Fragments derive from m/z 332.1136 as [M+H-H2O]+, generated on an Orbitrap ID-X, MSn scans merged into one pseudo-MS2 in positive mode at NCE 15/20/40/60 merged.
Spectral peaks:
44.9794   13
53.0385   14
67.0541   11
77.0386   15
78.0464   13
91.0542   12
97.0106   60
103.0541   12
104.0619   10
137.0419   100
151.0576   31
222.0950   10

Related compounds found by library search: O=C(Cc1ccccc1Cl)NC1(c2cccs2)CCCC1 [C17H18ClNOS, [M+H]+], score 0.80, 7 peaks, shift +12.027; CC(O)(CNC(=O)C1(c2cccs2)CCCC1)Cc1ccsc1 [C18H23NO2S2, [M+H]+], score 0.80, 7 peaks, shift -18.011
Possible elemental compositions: C18H23NO2S2 (-0.4 ppm), C12H16N9O2P (+1.2 ppm), C11H20F4N3O3P (-2.7 ppm), C13H24ClF3NO2P (-4.7 ppm); 39 CHNOPSFCl formulas within 5 ppm
Formula: C18H23NO2S2
Give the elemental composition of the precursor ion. C18H22NOS2+
Assigned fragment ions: 151.0576 C9H11S+, 137.0419 C8H9S+, 97.0106 C5H5S+
What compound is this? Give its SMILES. CC(O)c1ccc(CCNC(=O)C2(c3cccs3)CCCC2)s1
